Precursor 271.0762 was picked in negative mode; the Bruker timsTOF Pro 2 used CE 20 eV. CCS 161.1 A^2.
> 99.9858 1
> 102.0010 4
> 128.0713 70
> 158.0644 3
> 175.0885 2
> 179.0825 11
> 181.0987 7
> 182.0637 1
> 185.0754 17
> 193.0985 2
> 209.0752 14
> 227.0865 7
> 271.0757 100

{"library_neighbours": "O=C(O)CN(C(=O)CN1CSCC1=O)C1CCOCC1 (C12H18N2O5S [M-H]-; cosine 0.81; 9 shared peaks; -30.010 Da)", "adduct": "[M-H]-", "formula": "C11H16N2O4S", "fragments": "227.0865 C10H15N2O2S-; 209.0752 C10H13N2OS-; 185.0754 C8H13N2OS-; 181.0987 C9H13N2O2-; 179.0825 C9H11N2O2-; 128.0713 C6H10NO2-; 102.0010 C3H4NOS-", "groups": "carboxylic acid, amide, lactam, thioether, pyrrolidine", "smiles": "CC1(C(=O)O)CCCN1C(=O)CN1CSCC1=O"}
